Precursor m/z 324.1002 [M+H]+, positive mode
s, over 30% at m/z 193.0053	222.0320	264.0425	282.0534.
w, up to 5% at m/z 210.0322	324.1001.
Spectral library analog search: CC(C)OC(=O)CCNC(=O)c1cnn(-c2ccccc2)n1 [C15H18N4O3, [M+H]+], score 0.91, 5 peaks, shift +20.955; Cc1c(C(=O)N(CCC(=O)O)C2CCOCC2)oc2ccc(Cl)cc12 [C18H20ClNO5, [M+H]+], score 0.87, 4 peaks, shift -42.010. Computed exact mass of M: 323.0924. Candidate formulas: C15H18FN3S2 (+0.9 ppm), C16H18ClNO4 (+1.5 ppm), C15H15F2N3OS (+7.8 ppm); 64 CHNOPSFCl formulas within 10 ppm. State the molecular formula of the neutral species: C16H18ClNO4. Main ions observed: 282.0534 C13H13ClNO4+; 264.0425 C13H11ClNO3+; 222.0320 C11H9ClNO2+; 193.0053 C10H6ClO2+. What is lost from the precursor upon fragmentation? C3H6 (propene) to 282.0534. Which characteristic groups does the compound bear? ester; amide; benzene ring; furan; aryl chloride. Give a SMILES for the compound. c1(C)c(C(=O)NCCC(=O)OC(C)C)oc2ccc(Cl)cc12. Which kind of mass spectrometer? Bruker timsTOF Pro 2. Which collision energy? 20 eV. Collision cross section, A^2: 178.8.
